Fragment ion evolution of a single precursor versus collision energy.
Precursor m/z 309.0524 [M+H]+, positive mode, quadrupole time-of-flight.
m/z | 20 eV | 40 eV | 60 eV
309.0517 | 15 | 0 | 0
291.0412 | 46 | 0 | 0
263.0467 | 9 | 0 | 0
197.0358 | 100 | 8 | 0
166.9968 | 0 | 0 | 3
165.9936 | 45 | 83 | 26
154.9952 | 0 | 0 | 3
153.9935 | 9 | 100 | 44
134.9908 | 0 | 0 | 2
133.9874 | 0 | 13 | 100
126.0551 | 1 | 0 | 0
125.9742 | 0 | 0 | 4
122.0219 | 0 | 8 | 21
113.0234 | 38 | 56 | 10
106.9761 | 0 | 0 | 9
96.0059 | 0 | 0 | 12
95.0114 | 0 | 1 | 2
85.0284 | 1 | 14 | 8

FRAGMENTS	291.0412 C11H10F3N2O2S+, 133.9874 C4H2F2NS+, 113.0234 C5H5O3+, 85.0284 C4H5O2+
FORMULA	C11H11F3N2O3S
NAME	2-[methyl({[4-(trifluoromethyl)-1,3-thiazol-2-yl]methyl})carbamoyl]cyclopropane-1-carboxylic acid
SMILES	CN(Cc1nc(C(F)(F)F)cs1)C(=O)C1CC1C(=O)O
